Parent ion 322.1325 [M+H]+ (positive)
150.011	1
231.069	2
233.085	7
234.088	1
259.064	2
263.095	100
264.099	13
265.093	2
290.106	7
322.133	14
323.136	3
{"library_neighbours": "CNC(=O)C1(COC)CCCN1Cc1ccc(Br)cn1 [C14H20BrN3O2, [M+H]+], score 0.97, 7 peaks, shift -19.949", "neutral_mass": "321.1244", "candidate_formulas": "C16H20ClN3O2 (+2.6 ppm), C9H22F2N3O5P (-4.0 ppm), C12H18F3N5S (+5.4 ppm), C11H20FN5O3S (-5.8 ppm), C11H22F3NO4S (+9.5 ppm); 45 CHNOPSFCl formulas within 10 ppm", "formula": "C16H20ClN3O2", "smiles": "CNC(=O)C1(COC)CCCN1Cc1ccc(Cl)cc1C#N", "instrument": "Bruker timsTOF Pro 2", "collision_energy": "20 eV", "ccs": "174.6"}
